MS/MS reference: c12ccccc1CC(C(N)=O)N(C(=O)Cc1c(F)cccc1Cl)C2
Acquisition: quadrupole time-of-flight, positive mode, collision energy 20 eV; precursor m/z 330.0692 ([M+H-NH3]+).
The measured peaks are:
302.0743 = 13 <C17H14ClFNO+> / 143.0062 = 5 <C7H5ClF+> / 132.0812 = 100 <C9H10N+>
Collision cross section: 167.4
